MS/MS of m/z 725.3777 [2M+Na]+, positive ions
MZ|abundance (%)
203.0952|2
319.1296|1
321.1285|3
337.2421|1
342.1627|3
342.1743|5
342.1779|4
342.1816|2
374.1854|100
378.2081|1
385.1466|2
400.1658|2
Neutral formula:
C21H25N3O2
Can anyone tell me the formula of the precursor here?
C42H50N6NaO4+
Propose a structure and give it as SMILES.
Cc1ccccc1CN(Cc1ccccn1)C(=O)C1CCCCC(=O)N1
So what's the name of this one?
N-[(2-methylphenyl)methyl]-7-oxo-N-[(pyridin-2-yl)methyl]azepane-2-carboxamide
MS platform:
Bruker timsTOF Pro 2
Energy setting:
40 eV
Collision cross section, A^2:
262.1
